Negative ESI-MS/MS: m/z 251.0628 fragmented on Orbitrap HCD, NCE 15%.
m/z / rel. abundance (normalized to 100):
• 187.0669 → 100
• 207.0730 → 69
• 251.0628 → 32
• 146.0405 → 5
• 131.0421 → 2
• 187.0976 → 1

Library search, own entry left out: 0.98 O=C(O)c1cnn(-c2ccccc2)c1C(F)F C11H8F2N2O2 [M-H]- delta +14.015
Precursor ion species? [M-H]-
Formula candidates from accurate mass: C7H11ClF2N6 (-0.4 ppm), C9H17ClN2O2S (+0.6 ppm), C15H9FN2O (+0.7 ppm), C8H17N2O3PS (+1.3 ppm), C12H10F2N2O2 (-3.8 ppm); 8 CHNOPSFCl formulas within 5 ppm
What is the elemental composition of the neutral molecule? C12H10F2N2O2
Canonical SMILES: c1cccc(-n2nc(C)c(C(=O)O)c2C(F)F)c1
